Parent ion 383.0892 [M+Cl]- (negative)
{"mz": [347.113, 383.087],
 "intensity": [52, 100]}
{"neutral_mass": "348.1198", "candidate_formulas": "C17H15F3N4O (0.0 ppm), C12H21N4O6P (-0.2 ppm), C19H21FO3S (+0.7 ppm), C12H21FN6OS2 (-1.2 ppm), C14H22ClFN4OS (+3.2 ppm); 46 CHNOPSFCl formulas within 5 ppm", "formula": "C17H15F3N4O", "fragments": "347.113 C17H14F3N4O-", "groups": "amide; benzene ring; pyridine; imidazole; trifluoromethyl", "smiles": "Cn1c(CCNC(=O)c2ccc(C(F)(F)F)cc2)nc2cccnc21", "name": "N-(2-{3-METHYL-3H-IMIDAZO[4,5-B]PYRIDIN-2-YL}ETHYL)-4-(TRIFLUOROMETHYL)BENZAMIDE", "instrument": "Orbitrap ID-X", "collision_energy": "NCE 15%"}
